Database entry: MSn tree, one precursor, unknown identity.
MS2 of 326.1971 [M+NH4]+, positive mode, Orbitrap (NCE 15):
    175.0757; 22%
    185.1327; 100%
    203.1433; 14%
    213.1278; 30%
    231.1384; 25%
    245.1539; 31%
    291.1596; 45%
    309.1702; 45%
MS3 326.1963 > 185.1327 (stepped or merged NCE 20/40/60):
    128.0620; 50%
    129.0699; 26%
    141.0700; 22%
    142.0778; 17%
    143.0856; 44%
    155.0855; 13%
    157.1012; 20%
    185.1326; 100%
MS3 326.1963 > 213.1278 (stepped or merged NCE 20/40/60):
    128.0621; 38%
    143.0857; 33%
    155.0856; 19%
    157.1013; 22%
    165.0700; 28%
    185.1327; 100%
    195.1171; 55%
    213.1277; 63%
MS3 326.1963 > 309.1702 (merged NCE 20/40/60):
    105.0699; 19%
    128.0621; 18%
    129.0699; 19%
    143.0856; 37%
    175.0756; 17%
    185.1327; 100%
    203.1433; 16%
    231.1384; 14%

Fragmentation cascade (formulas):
C17H28NO5+ -(C3H11NO5)-> C14H17+
C17H28NO5+ -(C2H11NO4)-> C15H17O+
C17H28NO5+ -(H3N)-> C17H25O5+
Molecular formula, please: C17H24O5
How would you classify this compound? Prenol lipids / Terpene lactones
Compound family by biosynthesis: Terpenoids > Sesquiterpenoids > Germacrane sesquiterpenoids
Annotated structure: C=C1C(=O)OC2CC(C)=C(C(C)CCCOC(C)=O)C(O)C12
Compound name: Inulicin
Family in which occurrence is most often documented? Asteraceae
